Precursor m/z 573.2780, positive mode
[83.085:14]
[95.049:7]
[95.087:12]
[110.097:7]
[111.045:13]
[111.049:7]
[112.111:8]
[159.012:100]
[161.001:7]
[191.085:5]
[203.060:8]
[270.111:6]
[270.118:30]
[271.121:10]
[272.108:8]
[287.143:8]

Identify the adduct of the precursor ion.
[2M+H]+
Mass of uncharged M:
286.1351
Predicted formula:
C13H22N2O3S
Determine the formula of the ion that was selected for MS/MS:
C26H45N4O6S2+
rdbe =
4
Substructures:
primary amine; sulfonamide; piperidine; furan
What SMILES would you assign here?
N1(S(=O)(=O)c2cc(C)oc2C)CCCC(C)C1CN
Q: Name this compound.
1-{1-[(2,5-dimethylfuran-3-yl)sulfonyl]-3-methylpiperidin-2-yl}methanamine
Instrument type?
Bruker timsTOF Pro 2
Which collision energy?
60 eV
Collision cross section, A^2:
239.9
